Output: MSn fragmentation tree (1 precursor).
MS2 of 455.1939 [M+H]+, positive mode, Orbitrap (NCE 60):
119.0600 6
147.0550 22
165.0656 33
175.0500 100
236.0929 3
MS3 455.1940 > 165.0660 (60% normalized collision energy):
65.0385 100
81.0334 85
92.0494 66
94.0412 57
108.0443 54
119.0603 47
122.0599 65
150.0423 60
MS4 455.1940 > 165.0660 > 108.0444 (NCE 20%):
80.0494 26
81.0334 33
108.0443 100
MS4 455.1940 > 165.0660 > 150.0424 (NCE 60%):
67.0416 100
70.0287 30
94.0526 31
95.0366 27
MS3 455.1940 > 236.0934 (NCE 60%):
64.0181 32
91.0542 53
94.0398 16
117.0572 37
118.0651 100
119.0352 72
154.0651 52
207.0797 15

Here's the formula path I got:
C24H23N8O2+ -(C11H13N3O2)-> C13H10N5+
Which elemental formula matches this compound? C24H22N8O2
Any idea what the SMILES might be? Cn1c(=O)[nH]c2ccc(C(=O)NCCC3CN(c4ncnc5[nH]ncc45)c4ccccc43)cc21
